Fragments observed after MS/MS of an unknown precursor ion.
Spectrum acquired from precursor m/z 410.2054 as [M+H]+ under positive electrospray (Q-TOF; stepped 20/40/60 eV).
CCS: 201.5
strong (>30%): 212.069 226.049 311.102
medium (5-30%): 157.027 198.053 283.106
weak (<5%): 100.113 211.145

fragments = 311.102 C15H14F3N2O2+, 283.106 C14H14F3N2O+, 226.049 C11H7F3NO+, 198.053 C10H7F3N+
formula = C21H26F3N3O2
groups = amide, benzene ring, indole, trifluoromethyl
smiles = CCN(CC(=O)N1CCCCCC1)C(=O)c1cc2cc(C(F)(F)F)ccc2n1C
